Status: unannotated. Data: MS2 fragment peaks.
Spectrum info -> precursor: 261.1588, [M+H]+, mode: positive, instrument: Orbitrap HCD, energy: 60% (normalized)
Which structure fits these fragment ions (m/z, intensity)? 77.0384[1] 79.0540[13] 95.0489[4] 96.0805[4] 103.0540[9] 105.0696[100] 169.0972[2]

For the [M+H]+ case the neutral comes to 261.1588 - 1.0073 = 260.1515 Da.
My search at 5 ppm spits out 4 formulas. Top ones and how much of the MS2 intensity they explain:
C10H21ClN6 -0.4 ppm, 13%
C8H17FN8O +2.3 ppm, 92%
C15H20N2O2 -3.7 ppm, 100%
Annotation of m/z 169.0972 as C8H13N2O2+ requires C15H20N2O2; C8H17FN8O cannot supply it.
The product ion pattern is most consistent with C15H20N2O2 (mass error -3.7 ppm, RDBE 7).
Sub-formulas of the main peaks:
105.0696 C8H9+, loss of C7H12N2O2
103.0540 C8H7+, loss of C7H14N2O2
96.0805 C6H10N+, loss of C9H11NO2
95.0489 C6H7O+, loss of C9H14N2O
79.0540 C6H7+, loss of C9H14N2O2
Pretty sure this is fenspiride, C15H20N2O2, SMILES O=C1NCC2(CCN(CCc3ccccc3)CC2)O1.
